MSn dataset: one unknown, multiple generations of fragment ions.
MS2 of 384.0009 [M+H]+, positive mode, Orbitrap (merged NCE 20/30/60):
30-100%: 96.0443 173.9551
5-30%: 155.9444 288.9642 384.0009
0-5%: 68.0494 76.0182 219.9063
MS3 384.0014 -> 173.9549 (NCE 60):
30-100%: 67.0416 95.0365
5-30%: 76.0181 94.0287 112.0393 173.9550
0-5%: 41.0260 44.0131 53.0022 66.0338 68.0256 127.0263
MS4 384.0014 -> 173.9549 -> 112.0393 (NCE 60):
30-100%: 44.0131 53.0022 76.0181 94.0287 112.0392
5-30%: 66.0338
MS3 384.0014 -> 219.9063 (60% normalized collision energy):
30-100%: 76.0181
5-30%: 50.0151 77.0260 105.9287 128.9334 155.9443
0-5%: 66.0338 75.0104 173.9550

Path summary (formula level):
C14H15BrN3O3S+ -(C9H12N2O)-> C5H3BrNO2S+
formula	C14H14BrN3O3S
smiles	O=S(=O)(c1cncc(Br)c1)N1CCC(Oc2ccncc2)C1
